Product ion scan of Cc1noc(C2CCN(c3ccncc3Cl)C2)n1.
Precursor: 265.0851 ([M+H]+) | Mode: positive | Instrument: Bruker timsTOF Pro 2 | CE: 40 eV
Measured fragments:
83.025	9
113.003	10
114.011	18
118.066	7
139.006	9
141.022	100
145.076	17
173.071	31
181.053	33
208.064	14
209.051	7
265.085	7
